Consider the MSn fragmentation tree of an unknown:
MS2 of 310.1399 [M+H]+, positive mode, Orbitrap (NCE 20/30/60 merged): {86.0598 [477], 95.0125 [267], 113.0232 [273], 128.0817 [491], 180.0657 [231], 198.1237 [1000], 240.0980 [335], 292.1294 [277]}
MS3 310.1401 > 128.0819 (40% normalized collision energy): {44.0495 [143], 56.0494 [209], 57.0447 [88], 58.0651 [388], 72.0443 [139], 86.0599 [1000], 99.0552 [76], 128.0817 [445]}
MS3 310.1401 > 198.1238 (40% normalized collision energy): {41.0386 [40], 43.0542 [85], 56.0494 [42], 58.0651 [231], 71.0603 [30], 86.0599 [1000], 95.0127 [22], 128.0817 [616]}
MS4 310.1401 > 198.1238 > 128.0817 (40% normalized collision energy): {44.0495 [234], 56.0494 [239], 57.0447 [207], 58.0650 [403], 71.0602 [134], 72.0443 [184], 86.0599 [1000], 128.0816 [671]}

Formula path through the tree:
C14H20N3O5+ -(C9H10O4)-> C5H10N3O+
C14H20N3O5+ -(C5H4O3)-> C9H16N3O2+ -(C4H6O)-> C5H10N3O+
{"formula": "C14H19N3O5", "smiles": "CC(C)c1nc(C2CN(C(=O)C3(C(=O)O)CC3)CCO2)no1"}
